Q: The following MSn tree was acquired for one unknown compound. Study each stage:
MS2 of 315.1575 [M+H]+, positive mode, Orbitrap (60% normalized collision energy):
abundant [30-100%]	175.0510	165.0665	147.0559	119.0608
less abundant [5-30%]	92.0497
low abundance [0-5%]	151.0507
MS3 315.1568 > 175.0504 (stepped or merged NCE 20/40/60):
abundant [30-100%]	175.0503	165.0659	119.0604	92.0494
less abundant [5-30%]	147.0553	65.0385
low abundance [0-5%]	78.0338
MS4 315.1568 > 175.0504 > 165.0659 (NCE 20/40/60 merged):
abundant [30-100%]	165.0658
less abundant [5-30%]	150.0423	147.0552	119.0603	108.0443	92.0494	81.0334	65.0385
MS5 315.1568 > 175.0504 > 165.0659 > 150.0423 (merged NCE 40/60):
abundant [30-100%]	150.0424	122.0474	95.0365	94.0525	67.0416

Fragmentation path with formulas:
C15H19N6O2+ -(C6H12N4)-> C9H7N2O2+
Give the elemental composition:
C15H18N6O2
Report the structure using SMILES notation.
C(NC(=O)c1ccc2[nH]c(=O)n(C)c2c1)c1nc(C(C)C)n[nH]1
